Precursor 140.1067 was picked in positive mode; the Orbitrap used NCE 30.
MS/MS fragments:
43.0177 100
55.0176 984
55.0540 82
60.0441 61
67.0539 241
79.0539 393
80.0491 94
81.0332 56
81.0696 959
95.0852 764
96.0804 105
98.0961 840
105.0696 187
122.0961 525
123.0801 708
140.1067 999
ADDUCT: [M+H-H2O]+
NEUTRAL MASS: 157.1103
PRECURSOR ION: C8H14NO+
FRAGMENTS: 123.0801 C8H11O+, 122.0961 C8H12N+, 98.0961 C6H12N+, 95.0852 C7H11+, 81.0696 C6H9+, 79.0539 C6H7+, 67.0539 C5H7+, 55.0176 C3H3O+
NEUTRAL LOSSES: H3N (ammonia) to 123.0801; H2O (water) to 122.0961
FORMULA: C8H15NO2
RDBE: 2
GROUPS: carboxylic acid; primary amine
SMILES: NCC1(CC(=O)O)CCCC1
NAME: Gababutin
